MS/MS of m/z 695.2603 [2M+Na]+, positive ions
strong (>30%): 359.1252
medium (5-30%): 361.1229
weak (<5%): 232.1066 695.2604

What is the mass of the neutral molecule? 336.1353
Candidate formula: C16H21ClN4O2
Instrument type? Bruker timsTOF Pro 2
CE: stepped 20/40/60 eV
Collision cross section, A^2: 236.6
